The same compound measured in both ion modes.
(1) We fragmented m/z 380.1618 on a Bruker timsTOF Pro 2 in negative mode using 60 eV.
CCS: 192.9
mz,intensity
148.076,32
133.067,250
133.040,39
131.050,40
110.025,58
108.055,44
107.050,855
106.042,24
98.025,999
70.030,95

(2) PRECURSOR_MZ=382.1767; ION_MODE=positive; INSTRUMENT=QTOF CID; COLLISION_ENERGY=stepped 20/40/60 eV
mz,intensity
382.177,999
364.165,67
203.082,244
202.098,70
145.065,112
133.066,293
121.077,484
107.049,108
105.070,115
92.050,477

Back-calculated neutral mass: 381.1691 from 380.1618 as [M-H]-, 381.1694 from 382.1767 as [M+H]+.
What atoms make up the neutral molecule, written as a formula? C21H23N3O4. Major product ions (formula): from the [M-H]- precursor, 133.067 C9H9O-; 110.025 C5H4NO2-; 107.050 C7H7O-; 98.025 C4H4NO2-; 70.030 C3H4NO-. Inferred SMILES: O=C(NC1(CO)COc2ccccc2C1)C1CC(=O)N(Cc2ccccn2)C1.
